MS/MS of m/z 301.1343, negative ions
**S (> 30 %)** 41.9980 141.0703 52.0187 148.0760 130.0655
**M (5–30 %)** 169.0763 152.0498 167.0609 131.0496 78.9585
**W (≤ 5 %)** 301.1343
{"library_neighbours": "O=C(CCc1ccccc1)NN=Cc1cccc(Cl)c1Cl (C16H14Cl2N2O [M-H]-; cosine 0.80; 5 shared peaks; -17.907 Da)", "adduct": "[M-H]-", "neutral_mass": "302.1419", "formula": "C20H18N2O", "smiles": "O=C(CCc1ccccc1)NN=Cc1cccc2ccccc12", "instrument": "Orbitrap ID-X", "collision_energy": "NCE 45%"}
